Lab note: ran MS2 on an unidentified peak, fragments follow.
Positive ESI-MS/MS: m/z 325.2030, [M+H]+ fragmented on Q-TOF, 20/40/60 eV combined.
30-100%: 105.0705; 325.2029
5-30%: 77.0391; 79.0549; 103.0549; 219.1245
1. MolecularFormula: C19H24N4O
2. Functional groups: amide; tertiary amine; benzene ring
3. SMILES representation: Cc1cnc(C(=O)N2CCCN(Cc3ccccc3C)CC2)cn1
